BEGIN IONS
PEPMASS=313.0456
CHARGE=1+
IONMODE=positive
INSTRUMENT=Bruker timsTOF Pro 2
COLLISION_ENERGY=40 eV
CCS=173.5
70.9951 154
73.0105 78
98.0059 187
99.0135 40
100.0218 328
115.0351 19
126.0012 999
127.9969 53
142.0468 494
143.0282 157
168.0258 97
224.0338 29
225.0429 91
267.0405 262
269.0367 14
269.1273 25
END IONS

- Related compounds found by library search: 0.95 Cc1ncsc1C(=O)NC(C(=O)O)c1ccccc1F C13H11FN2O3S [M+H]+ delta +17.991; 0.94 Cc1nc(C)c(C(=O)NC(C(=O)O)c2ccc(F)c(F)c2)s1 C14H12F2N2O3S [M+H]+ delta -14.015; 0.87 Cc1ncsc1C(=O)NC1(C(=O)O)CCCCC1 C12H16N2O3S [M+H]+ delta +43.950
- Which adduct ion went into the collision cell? [M+H]+
- Empirical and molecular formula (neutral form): C13H10F2N2O3S
- SMILES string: Cc1ncsc1C(=O)NC(C(=O)O)c1ccc(F)c(F)c1
- Which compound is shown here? 2-(3,4-difluorophenyl)-2-[(4-methyl-1,3-thiazol-5-yl)formamido]acetic acid
